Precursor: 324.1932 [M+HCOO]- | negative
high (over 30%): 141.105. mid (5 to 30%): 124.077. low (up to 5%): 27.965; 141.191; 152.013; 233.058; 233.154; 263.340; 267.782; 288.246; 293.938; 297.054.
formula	C15H25N3O2
smiles	CCc1noc(CC)c1CNC(=O)NC1CCCC1C
instrument	Bruker timsTOF Pro 2
collision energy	40 eV
ccs	180.9
